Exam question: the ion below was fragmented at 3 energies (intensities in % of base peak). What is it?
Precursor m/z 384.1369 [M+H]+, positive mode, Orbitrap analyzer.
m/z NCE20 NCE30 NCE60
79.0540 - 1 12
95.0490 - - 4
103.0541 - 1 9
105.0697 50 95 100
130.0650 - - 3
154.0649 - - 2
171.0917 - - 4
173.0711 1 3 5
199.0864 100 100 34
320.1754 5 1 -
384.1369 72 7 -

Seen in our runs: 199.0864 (C12H11N2O+) tops the low-energy scan, 105.0697 (C8H9+) tops the high-energy scan.
Fragments: 199.0864 C12H11N2O+, 105.0697 C8H9+, 79.0540 C6H7+
Formula: C20H21N3O3S
Smiles: O=c1ccc(-c2ccccc2)nn1CCNS(=O)(=O)CCc1ccccc1
